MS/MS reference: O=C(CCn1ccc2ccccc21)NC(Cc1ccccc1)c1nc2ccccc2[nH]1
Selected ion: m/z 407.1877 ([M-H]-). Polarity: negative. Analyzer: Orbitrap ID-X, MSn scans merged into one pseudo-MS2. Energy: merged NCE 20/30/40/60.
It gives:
41.998 6 CNO-
70.029 12 C3H4NO-
116.050 100 C8H6N-
117.045 19 C7H5N2-
141.045 2 C9H5N2-
144.056 16 C8H6N3-
217.076 9 C15H9N2-
219.092 68 C15H11N2-
236.118 7 C15H14N3-
290.128 45 C18H16N3O-
407.187 3 C26H23N4O-
